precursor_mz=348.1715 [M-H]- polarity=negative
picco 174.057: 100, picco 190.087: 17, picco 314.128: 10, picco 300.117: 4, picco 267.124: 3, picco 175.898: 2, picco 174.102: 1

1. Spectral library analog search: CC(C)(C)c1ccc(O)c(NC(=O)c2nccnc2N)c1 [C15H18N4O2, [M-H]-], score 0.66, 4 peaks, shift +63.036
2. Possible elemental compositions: C21H23N3O2 (-0.7 ppm), C15H28ClF4NO (-2.2 ppm), C15H28ClN3O4 (+5.6 ppm); 37 CHNOPSFCl formulas within 10 ppm
3. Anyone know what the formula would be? C21H23N3O2
4. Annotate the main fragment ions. 314.128 C20H16N3O-; 190.087 C11H12NO2-; 174.057 C10H8NO2-
5. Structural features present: amide; phenol; benzene ring; imidazole
6. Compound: N-(5-tert-butyl-2-hydroxyphenyl)-3-[(1H-imidazol-1-yl)methyl]benzamide
7. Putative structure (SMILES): CC(C)(C)c1ccc(O)c(NC(=O)c2cccc(Cn3ccnc3)c2)c1
8. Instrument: Bruker timsTOF Pro 2
9. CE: 60 eV
10. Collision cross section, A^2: 214.8
